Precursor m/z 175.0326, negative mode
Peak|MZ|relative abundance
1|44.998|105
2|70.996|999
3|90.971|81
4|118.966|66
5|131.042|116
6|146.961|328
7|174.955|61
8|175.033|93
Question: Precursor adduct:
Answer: [M-H]-
Question: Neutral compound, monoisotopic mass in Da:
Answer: 176.0397
Question: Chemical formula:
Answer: C6H6F2N2O2
Question: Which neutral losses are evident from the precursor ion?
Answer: CO2 (carbon dioxide) to 131.042
Question: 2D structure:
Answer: Cc1cc(C(=O)O)nn1C(F)F
Question: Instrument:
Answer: Orbitrap ID-X
Question: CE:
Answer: stepped or merged NCE 15/20/60
